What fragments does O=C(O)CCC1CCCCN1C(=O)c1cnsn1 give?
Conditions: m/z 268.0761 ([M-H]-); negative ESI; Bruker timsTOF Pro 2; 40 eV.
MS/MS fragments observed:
strong (>30%): 73.9713 84.9867 [C2HN2S-]
medium (5-30%): 137.1076 138.0931 [C8H12NO-] 169.0816 191.0823 209.0939 223.0555 [C10H11N2O2S-]
